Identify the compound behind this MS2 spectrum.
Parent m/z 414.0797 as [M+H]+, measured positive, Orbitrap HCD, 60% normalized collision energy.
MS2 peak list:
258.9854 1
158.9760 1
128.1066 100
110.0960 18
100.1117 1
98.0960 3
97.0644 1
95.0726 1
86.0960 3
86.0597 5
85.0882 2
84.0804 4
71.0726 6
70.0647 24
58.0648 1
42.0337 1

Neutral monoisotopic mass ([M+H]+): 414.0797 - 1.0073 = 413.0724 Da
112 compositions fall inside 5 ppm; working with C18H21Cl2N3O2S (-1.8 ppm; RDBE 9).
Given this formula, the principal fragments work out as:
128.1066 C7H14NO+, loss of C11H8Cl2N2OS
110.0960 C7H12N+, loss of C11H10Cl2N2O2S
86.0597 C4H8NO+, loss of C14H14Cl2N2OS
84.0804 C5H10N+, loss of C13H12Cl2N2O2S
71.0726 C4H9N+, loss of C14H13Cl2N2O2S
70.0647 C4H8N+, loss of C14H14Cl2N2O2S
Possible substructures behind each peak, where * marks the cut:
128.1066 *CN1CC(C)OC(C)C1
Verdict: CC1CN(CC(=O)Nc2ncc(Cc3ccc(Cl)cc3Cl)s2)CC(C)O1 (formula C18H21Cl2N3O2S).
Positional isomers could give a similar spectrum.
